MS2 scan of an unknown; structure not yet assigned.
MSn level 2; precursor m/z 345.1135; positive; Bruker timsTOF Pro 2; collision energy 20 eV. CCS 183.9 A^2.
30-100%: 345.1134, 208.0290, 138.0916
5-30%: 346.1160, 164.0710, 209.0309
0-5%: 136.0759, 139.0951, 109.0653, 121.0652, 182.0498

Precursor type [M+H]+; M(neutral) = 345.1135 - 1.0073 = 344.1062 Da.
My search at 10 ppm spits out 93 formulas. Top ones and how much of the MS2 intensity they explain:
C9H22Cl2N8S -0.9 ppm, 83%
C12H17FN6O3S -1.3 ppm, 89%
C15H16N6O2S +2.0 ppm, 89%
C13H21N4O3PS -2.8 ppm, 87%
C13H18FN4O4P +3.6 ppm, 87%
Coverage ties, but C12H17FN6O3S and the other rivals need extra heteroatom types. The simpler C15H16N6O2S is right (+2.0 ppm; RDBE 11).
Explaining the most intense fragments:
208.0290 C7H6N5OS+, loss of C8H11NO
164.0710 C9H10NO2+, loss of C6H7N5S
138.0916 C8H12NO+, loss of C7H5N5OS
136.0759 C8H10NO+, loss of C7H7N5OS
Compound: c1n[nH]c(C)c1-c1nnc(NC(=O)N2CCCc3occc3C2)s1; Formula: C15H16N6O2S
